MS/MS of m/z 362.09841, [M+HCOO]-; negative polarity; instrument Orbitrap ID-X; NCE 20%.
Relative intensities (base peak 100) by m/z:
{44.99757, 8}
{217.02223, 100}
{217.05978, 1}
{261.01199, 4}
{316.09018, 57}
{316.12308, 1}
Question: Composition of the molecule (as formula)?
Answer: C16H16FN3OS
Question: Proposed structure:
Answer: c1cc(-c2cn3c(C(=O)NC(C)(C)C)csc3n2)ccc1F
